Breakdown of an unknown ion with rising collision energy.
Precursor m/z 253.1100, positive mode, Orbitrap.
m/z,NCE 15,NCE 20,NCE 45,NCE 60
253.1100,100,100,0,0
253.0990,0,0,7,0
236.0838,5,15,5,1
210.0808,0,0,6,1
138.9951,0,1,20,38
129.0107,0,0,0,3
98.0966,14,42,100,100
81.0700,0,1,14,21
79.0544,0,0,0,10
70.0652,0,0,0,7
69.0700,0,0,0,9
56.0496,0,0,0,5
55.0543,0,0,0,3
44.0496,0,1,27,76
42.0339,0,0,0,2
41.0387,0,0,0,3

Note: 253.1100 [C13H18ClN2O+] is the top peak at low CE, replaced by 98.0966 [C6H12N+] once the energy is high.
Question: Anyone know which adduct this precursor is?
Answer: [M+H]+
Question: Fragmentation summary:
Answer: 236.0838 C13H15ClNO+, 138.9951 C7H4ClO+, 98.0966 C6H12N+, 81.0700 C6H9+, 44.0496 C2H6N+
Question: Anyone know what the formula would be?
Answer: C13H17ClN2O
Question: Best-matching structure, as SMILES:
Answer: O=C(NC1CCCNCC1)c1cccc(Cl)c1
